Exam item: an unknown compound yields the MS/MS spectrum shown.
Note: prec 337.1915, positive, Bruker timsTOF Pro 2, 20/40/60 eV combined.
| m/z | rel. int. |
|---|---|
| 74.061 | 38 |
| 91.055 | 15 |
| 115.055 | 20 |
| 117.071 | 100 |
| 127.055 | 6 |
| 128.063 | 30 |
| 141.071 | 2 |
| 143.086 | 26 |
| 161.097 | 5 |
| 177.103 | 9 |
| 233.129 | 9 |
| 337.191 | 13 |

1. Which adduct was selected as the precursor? [M+H]+
2. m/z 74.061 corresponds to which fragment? C3H8NO+
3. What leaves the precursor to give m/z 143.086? C10H14N2O2
4. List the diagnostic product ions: 91.055 = benzyl/tropylium
5. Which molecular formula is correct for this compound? C21H24N2O2
6. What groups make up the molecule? urea, benzene ring
7. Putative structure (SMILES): O=C(NCC1Cc2ccccc21)NC1CCOC(c2ccccc2)C1
